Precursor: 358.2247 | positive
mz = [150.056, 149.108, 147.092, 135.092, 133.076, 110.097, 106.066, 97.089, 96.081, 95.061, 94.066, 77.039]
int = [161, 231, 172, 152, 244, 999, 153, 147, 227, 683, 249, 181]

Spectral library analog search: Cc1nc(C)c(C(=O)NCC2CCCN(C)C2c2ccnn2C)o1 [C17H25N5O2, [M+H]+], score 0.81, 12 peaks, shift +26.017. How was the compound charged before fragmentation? [M+H]+. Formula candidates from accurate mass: C16H28FN5O3 (-0.5 ppm), C19H27N5O2 (+2.7 ppm), C13H29F2N5O4 (-3.7 ppm), C16H31ClF3N3 (+4.4 ppm), C14H27F4N5O (+6.3 ppm); 29 CHNOPSFCl formulas within 10 ppm. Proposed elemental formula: C19H27N5O2. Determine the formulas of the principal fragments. 110.097 C7H12N+; 95.061 C5H7N2+; 94.066 C6H8N+. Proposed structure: CN1CCCC(CNC(=O)c2noc3c2CCCC3)C1c1ccnn1C. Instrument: Bruker timsTOF Pro 2. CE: 60 eV. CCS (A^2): 191.0.
